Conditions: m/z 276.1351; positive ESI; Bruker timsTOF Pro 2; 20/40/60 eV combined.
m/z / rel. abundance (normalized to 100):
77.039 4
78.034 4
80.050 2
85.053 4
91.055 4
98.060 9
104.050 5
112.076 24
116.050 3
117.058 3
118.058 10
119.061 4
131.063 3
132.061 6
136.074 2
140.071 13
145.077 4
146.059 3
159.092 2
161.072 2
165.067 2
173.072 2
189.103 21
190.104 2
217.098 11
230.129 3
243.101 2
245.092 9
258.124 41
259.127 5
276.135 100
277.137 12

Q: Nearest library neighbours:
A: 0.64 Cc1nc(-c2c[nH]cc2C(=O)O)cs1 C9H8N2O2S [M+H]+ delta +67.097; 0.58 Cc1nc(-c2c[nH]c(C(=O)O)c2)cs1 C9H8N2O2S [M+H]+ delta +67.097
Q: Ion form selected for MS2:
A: [M+H]+
Q: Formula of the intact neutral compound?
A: C14H17N3O3
Q: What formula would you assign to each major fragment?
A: 258.124 C14H16N3O2+; 245.092 C13H13N2O3+; 217.098 C12H13N2O2+; 189.103 C11H13N2O+; 140.071 C7H10NO2+; 112.076 C6H10NO+; 104.050 C7H6N+; 98.060 C5H8NO+
Q: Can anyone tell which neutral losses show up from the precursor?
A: H2O (water) to 258.124; CH5N (methylamine) to 245.092
Q: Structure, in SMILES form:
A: CNC(=O)c1ccc(C(=O)N2CCOCC23CC3)cn1
